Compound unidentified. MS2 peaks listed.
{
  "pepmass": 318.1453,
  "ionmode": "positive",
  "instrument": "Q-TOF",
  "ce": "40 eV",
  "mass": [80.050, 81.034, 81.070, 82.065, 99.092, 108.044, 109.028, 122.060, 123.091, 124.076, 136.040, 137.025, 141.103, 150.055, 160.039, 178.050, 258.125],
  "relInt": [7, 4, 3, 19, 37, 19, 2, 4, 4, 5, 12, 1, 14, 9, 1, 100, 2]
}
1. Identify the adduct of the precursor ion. [M+H]+
2. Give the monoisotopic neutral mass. 317.1376
3. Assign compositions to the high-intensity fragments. 178.050 C9H8NO3+; 108.044 C6H6NO+; 99.092 C5H11N2+
4. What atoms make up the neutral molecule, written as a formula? C16H19N3O4
5. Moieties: amide; lactam; phenol; benzene ring; pyrrolidine
6. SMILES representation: C1NC(=O)CC2CCC1N2C(=O)c1cc(NC(C)=O)ccc1O
7. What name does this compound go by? N-(4-hydroxy-3-{4-oxo-3,9-diazabicyclo[4.2.1]nonane-9-carbonyl}phenyl)acetamide
